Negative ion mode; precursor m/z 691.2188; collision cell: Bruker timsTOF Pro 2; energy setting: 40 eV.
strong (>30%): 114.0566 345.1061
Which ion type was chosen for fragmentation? [2M-H]-. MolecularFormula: C15H17F3N2O4. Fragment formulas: 114.0566 C5H8NO2-. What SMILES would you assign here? O=C(O)C1CCN(C(=O)NCc2ccccc2OCC(F)(F)F)C1.
